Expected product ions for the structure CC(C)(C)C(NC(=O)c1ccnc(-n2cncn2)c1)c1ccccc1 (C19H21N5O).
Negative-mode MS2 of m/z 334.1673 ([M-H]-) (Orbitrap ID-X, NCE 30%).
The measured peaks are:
68.025 81 C2H2N3-
118.041 392
145.052 274 C7H5N4-
277.096 999 C15H11N5O-
334.167 151 C19H20N5O-
